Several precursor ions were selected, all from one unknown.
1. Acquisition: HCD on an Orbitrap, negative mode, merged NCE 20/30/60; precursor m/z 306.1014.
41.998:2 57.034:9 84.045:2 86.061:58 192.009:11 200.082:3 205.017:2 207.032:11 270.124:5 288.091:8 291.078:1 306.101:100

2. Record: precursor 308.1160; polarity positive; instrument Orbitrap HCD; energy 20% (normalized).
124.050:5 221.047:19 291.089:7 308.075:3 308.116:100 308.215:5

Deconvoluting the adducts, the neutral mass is 307.1087 from 306.1014 as [M-H]-; 307.1087 from 308.1160 as [M+H]+.
Q: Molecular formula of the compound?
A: C15H18ClN3O2
Q: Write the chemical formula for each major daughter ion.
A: from the [M+H]+ precursor, 291.089 C15H16ClN2O2+; 221.047 C11H10ClN2O+
Q: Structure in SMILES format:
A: COc1ccc2ncc(Cl)c(NCC(C)(C)C(N)=O)c2c1
Q: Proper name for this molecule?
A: 3-[(3-chloro-6-methoxyquinolin-4-yl)amino]-2,2-dimethylpropanamide
